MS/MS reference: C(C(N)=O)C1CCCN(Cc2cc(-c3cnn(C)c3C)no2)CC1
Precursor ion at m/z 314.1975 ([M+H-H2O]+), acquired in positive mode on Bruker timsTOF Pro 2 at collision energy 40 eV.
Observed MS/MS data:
(95.061;1.000)
(200.094;0.187)
(201.116;0.179)
(228.126;0.174)
(259.167;0.206)
Collision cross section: 180.3
